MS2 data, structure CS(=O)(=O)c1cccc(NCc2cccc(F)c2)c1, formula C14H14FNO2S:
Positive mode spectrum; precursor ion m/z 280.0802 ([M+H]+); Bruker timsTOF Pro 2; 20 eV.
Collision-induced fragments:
intense: 109.045 [C7H6F+] | moderate: 201.096 [C13H12FN+] | faint: 184.043 [C8H10NO2S+]
CCS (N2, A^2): 166.9
